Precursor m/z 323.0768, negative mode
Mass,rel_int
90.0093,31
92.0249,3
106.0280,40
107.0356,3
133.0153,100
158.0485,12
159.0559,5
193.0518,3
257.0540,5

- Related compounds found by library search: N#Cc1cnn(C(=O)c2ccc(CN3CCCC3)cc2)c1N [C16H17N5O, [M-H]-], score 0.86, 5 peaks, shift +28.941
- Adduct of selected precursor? [M-H]-
- Neutral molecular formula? C14H11F3N4O2
- Compound: 5-amino-1-{4-[(2,2,2-trifluoroethoxy)methyl]benzoyl}-1H-pyrazole-4-carbonitrile
- SMILES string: N#Cc1cnn(C(=O)c2ccc(COCC(F)(F)F)cc2)c1N
- Which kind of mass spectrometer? Bruker timsTOF Pro 2
- Energy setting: 60 eV
- Collision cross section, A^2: 173.4
